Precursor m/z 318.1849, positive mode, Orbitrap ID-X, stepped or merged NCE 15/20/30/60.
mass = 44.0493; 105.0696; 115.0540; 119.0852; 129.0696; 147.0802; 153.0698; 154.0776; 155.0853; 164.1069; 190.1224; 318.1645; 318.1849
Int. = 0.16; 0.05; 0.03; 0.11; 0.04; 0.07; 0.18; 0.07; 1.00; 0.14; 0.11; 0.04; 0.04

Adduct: [M+H]+
Neutral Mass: 317.1780
Formula: C22H23NO
Fragments: 190.1224 C12H16NO+, 164.1069 C10H14NO+, 155.0853 C12H11+, 153.0698 C12H9+, 44.0493 C2H6N+
Groups: amide, benzene ring
Smiles: Cc1cccc(CCC(=O)NC(C)c2cccc3ccccc23)c1
